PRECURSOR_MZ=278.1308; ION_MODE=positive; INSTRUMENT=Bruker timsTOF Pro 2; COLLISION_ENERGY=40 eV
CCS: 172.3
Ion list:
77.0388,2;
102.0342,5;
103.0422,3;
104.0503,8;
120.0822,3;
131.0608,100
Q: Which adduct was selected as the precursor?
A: [M+H]+
Q: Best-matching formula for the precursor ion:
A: C14H17FN3O2+
Q: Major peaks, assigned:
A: 131.0608 C8H7N2+, 104.0503 C4H7FNO+, 102.0342 C7H4N+
Q: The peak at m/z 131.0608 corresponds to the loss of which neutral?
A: C6H10FNO2
Q: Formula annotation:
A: C14H16FN3O2
Q: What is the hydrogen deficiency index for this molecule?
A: 8
Q: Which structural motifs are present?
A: amide, aniline nitrogen, nitrile, benzene ring
Q: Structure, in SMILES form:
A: N#Cc1ccc(NCC(=O)N2CC(OCCF)C2)cc1
